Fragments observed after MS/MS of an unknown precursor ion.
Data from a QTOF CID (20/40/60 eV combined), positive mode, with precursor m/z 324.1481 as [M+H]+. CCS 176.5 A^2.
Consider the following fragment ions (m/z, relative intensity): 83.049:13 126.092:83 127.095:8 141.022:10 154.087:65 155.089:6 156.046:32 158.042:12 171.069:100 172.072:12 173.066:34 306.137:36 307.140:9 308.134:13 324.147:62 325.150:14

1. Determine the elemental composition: C16H22ClN3O2
2. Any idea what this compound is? N-[5-chloro-2-(dimethylamino)phenyl]-2-(cyclobutylformamido)propanamide
3. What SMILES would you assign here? CC(NC(=O)C1CCC1)C(=O)Nc1cc(Cl)ccc1N(C)C
